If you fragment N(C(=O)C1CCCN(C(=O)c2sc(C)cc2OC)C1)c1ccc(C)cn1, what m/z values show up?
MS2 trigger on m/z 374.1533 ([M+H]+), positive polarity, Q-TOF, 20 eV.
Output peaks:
135.0542   0.02 "C7H7N2O+" | 155.0166   0.62 "C7H7O2S+" | 157.0126   0.03 | 246.1248   0.19 "C13H16N3O2+" | 266.0848   0.28 "C13H16NO3S+" | 374.1549   1.00 "C19H24N3O3S+"
CCS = 190.1
